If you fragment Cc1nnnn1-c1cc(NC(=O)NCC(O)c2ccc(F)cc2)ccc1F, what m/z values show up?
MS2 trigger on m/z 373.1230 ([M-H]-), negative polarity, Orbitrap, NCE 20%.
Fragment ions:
41.9981 (93)[CNO-] 180.0468 (999)[C9H7FNO2-] 192.0694 (299)[C8H7FN5-]
